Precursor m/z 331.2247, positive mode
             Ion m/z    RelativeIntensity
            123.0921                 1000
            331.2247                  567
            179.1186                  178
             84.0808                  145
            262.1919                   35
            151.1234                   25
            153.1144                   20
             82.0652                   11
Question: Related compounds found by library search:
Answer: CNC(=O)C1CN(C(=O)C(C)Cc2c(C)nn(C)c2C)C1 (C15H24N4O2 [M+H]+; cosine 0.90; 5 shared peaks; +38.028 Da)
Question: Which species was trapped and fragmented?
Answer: [M+H]+
Question: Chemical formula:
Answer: C17H26N6O
Question: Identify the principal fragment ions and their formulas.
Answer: 179.1186 C10H15N2O+; 123.0921 C7H11N2+; 84.0808 C5H10N+
Question: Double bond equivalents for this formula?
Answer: 8
Question: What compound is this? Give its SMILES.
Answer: Cc1nn(C)c(C)c1CC(C)C(=O)N1CCCC(n2cncn2)C1
Question: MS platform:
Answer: Bruker timsTOF Pro 2
Question: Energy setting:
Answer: stepped 20/40/60 eV
Question: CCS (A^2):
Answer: 169.9
